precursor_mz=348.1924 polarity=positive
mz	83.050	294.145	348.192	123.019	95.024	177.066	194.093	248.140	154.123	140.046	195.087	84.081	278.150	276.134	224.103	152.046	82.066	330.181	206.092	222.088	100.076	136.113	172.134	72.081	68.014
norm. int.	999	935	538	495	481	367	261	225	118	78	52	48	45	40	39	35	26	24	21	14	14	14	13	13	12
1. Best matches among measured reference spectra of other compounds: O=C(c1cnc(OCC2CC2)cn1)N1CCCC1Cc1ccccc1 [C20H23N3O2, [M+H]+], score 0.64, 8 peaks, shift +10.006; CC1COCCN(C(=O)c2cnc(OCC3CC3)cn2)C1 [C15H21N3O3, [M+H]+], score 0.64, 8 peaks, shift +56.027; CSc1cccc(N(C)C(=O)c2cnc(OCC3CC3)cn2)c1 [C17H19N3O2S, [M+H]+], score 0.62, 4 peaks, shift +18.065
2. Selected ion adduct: [M+H]+
3. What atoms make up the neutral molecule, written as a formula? C18H25N3O4
4. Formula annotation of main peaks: 294.145 C14H20N3O4+, 248.140 C13H18N3O2+, 194.093 C9H12N3O2+, 177.066 C9H9N2O2+, 154.123 C9H16NO+, 123.019 C5H3N2O2+, 95.024 C4H3N2O+, 83.050 C5H7O+
5. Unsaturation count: 8
6. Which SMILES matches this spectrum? CCC1CN(C(=O)c2cnc(OCC3CC3)cn2)CC2(CCOC2)O1
7. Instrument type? Bruker timsTOF Pro 2
8. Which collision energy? stepped 20/40/60 eV
9. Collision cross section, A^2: 187.7
